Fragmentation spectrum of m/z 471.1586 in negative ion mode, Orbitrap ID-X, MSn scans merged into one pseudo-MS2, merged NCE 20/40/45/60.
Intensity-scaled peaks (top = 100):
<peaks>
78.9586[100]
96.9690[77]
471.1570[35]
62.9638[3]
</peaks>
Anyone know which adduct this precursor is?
[M-H]-
Monoisotopic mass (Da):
472.1662
What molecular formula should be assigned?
C22H30FO8P
Give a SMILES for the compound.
CC1CC2C3CCC4=CC(=O)C=CC4(C)C3(F)C(O)CC2(C)C1(O)C(=O)COP(=O)(O)O
